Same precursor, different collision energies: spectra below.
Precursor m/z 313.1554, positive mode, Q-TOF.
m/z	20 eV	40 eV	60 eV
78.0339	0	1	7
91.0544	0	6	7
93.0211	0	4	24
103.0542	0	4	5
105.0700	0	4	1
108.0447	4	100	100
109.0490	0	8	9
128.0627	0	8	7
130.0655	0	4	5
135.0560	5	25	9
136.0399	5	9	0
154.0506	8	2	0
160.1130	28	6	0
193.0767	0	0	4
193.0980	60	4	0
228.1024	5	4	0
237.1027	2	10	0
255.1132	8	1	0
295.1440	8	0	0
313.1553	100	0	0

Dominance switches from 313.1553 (C18H21N2O3+) to 108.0447 (C6H6NO+) across the collision energy range.
Note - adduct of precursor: [M+H]+. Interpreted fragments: 237.1027 C15H13N2O+, 193.0980 C10H13N2O2+, 160.1130 C11H14N+, 135.0560 C7H7N2O+, 108.0447 C6H6NO+, 93.0211 C5H3NO+. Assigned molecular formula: C18H20N2O3. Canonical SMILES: CC1COC(c2ccccc2)CN1C(=O)c1cc(OC)ccn1. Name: 4-(4-methoxypyridine-2-carbonyl)-5-methyl-2-phenylmorpholine.
